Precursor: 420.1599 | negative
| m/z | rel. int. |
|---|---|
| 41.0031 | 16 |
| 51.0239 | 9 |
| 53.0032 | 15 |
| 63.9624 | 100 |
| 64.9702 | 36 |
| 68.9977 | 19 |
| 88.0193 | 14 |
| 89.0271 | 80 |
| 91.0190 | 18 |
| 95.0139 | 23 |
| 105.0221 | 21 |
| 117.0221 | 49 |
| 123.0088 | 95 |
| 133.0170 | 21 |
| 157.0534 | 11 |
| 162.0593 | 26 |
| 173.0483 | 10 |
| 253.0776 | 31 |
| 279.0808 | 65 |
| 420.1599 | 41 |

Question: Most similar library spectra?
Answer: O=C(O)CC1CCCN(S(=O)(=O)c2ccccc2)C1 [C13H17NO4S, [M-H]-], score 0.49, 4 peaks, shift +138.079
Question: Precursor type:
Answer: [M-H]-
Question: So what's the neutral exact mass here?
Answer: 421.1671
Question: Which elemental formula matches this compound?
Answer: C20H27N3O5S
Question: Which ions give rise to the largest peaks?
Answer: 279.0808 C13H15N2O3S-; 64.9702 HO2S-; 63.9624 O2S-
Question: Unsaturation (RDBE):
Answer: 9
Question: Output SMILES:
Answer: CCc1noc(NC(C)=O)c1-c1ccc(OC)c(S(=O)(=O)N2CCC(C)CC2)c1
Question: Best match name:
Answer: N-(3-ETHYL-4-{4-METHOXY-3-[(4-METHYLPIPERIDIN-1-YL)SULFONYL]PHENYL}-1,2-OXAZOL-5-YL)ACETAMIDE
Question: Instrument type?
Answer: Orbitrap ID-X, MSn scans merged into one pseudo-MS2
Question: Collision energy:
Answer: merged NCE 20/40/45/60
